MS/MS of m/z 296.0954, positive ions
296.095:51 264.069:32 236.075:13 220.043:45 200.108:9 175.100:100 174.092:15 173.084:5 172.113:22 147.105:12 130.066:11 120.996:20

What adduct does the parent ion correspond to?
[M+H-H2O]+
Deduce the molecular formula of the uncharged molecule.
C14H19NO5S
Can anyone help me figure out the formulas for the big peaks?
264.069 C13H14NO3S+, 220.043 C11H10NO2S+, 175.100 C11H13NO+
Best-matching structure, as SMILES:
COCCS(=O)(=O)Nc1cc2c(cc1C(=O)O)CCCC2
So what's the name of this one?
3-(2-methoxyethanesulfonamido)-5,6,7,8-tetrahydronaphthalene-2-carboxylic acid
Instrument:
Bruker timsTOF Pro 2
Which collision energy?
20 eV
CCS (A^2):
168.9
